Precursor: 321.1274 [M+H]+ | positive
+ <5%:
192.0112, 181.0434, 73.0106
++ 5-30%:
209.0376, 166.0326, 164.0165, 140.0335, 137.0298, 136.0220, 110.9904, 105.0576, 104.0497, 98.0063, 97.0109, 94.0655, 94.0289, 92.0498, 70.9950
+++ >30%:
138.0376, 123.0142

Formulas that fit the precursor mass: C9H20N8OS2 (-0.1 ppm), C16H20N2O3S (+2.1 ppm), C11H18F2N6OS (-9.3 ppm), C13H16N6O4 (-9.9 ppm); 55 CHNOPSFCl formulas within 10 ppm. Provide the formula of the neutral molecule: C16H20N2O3S. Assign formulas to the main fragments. 138.0376 C7H8NS+; 137.0298 C7H7NS+; 123.0142 C6H5NS+. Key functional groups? amide, furan, thiazole. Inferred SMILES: c1ccoc1-c1nc(C(=O)NC2(CC)CCOCC2)c(C)s1. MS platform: Bruker timsTOF Pro 2. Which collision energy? 60 eV. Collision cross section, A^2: 178.2.
